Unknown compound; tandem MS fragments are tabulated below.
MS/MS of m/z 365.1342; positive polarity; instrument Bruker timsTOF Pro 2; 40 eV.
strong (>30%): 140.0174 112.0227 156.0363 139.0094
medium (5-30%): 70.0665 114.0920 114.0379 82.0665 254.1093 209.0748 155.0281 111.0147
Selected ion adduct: [M+H]+
Empirical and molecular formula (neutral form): C18H21FN2O3S
Annotated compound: N-(1-cyclopropyl-2-methoxyethyl)-2-[(4-fluorophenoxy)methyl]-4-methyl-1,3-thiazole-5-carboxamide
SMILES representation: COCC(NC(=O)c1sc(COc2ccc(F)cc2)nc1C)C1CC1
